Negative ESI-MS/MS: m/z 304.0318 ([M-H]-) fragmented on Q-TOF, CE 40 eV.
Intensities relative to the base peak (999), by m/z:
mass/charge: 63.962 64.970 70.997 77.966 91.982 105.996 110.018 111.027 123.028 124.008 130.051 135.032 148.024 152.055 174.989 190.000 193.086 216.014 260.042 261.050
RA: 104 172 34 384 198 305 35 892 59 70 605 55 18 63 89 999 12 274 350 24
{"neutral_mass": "305.0392", "precursor_ion": "C11H14NO5S2-", "fragments": "190.000 C6H8NO2S2-, 130.051 C5H8NO3-, 111.027 C6H7S-", "formula": "C11H15NO5S2", "rdbe": "5", "groups": "carboxylic acid, sulfonamide, morpholine, thiophene", "name": "4-[(3,5-dimethylthiophen-2-yl)sulfonyl]morpholine-2-carboxylic acid", "smiles": "Cc1cc(C)c(S(=O)(=O)N2CCOC(C(=O)O)C2)s1"}
